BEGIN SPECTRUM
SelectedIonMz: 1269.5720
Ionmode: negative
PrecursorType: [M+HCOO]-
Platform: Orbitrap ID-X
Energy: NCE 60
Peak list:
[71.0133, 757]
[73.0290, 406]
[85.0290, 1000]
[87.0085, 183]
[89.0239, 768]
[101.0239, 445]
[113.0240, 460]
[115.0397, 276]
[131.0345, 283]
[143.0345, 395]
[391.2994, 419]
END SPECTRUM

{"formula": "C57H92O28", "class": "Terpene glycosides", "groups": "ester; alcohol; glycoside", "smiles": "CC1OC(OC2C(OC(=O)C34CCC(C)(C)CC3C3=CCC5C6(C)CC(O)C(OC7OC(CO)C(O)C(O)C7O)C(CO)(CO)C6CCC5(C)C3(C)CC4O)OCC(O)C2O)C(O)C(O)C1OC1OCC(O)C(OC2OCC(O)(CO)C2O)C1O", "name": "Platycodin D", "main_genus": "Platycodon"}
